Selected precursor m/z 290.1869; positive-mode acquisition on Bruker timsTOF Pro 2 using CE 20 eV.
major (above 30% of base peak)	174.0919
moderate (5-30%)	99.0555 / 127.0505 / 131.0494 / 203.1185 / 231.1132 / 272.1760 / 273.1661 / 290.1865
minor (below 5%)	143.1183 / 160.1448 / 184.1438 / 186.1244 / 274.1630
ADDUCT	[M+H]+
NEUTRAL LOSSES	H2O (water) to 272.1760
FORMULA	C16H23N3O2
SMILES	CCCNC(=O)CN1CCNC(=O)CC1c1ccccc1
NAME	2-(5-oxo-7-phenyl-1,4-diazepan-1-yl)-N-propylacetamide
